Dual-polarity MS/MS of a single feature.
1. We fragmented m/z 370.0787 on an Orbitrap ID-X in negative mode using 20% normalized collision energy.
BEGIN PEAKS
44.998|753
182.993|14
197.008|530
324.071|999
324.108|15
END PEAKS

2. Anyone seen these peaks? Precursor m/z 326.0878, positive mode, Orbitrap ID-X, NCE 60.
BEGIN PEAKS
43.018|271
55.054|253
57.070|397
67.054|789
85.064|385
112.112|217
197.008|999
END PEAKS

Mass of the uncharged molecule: 325.0805 from 370.0787 as [M+HCOO]-; 325.0805 from 326.0878 as [M+H]+.
formula	C12H15ClF3N3O2
fragments	from the [M+H]+ precursor, 197.008 C6H5ClF3N2+; 85.064 C5H9O+; 67.054 C5H7+; 57.070 C4H9+; 43.018 C2H3O+
smiles	FC(F)(F)c1nn(CC(=O)NCC2CCCO2)c(C)c1Cl
name	2-[4-chloro-5-methyl-3-(trifluoromethyl)-1H-pyrazol-1-yl]-N-(tetrahydro-2-furanylmethyl)acetamide
